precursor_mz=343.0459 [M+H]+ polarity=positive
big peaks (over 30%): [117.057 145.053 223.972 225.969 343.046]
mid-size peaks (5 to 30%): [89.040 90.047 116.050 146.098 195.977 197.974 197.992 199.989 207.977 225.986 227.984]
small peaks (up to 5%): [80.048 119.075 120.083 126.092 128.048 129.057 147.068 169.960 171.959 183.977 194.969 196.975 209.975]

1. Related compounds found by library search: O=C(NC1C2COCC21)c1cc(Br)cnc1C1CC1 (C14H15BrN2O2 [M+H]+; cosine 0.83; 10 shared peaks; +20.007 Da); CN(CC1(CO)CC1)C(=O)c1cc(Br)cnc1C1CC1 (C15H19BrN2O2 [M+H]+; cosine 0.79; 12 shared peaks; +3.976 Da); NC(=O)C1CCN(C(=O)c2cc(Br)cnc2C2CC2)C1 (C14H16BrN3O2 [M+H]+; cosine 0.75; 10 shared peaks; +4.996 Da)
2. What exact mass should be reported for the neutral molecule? 342.0379
3. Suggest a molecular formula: C14H16BrFN2O2
4. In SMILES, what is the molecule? O=C(c1cc(Br)cnc1C1CC1)N1CCC(F)(CO)C1
5. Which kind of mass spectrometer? Bruker timsTOF Pro 2
6. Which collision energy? 20/40/60 eV combined
7. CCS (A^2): 170.3
